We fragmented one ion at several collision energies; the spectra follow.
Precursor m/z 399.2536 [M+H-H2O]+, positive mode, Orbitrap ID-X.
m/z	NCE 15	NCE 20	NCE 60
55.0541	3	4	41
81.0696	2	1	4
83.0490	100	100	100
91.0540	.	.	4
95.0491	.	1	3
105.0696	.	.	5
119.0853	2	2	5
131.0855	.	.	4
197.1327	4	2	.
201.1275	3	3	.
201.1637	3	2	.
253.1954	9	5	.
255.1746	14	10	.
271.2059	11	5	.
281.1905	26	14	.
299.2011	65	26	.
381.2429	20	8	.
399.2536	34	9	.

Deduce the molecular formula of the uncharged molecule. C25H36O5. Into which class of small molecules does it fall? Diterpenoids. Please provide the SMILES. C(C(=O)OC1C=CC(C)(CCC=C(C)C)CC=C(CO)C(=O)C=CC1(C)O)=C(C)C. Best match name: vibsanin B. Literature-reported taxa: Viburnum odoratissimum, Viburnum suspensum.
